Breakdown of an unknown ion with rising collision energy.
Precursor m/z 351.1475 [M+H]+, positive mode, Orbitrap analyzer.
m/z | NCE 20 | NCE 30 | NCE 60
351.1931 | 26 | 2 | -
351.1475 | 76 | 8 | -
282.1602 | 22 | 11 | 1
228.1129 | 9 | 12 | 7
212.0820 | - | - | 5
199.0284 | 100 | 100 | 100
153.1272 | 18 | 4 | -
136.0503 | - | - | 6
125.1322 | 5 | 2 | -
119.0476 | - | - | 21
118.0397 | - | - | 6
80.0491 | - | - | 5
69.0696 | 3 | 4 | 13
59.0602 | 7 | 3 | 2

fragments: 199.0284 C6H7N4O2S+, 153.1272 C10H17O+, 119.0476 C6H5N3+, 69.0696 C5H9+
formula: C16H22N4O3S
smiles: CC1(C)CCCCC1CC(=O)NS(=O)(=O)c1ccc2n[nH]nc2c1
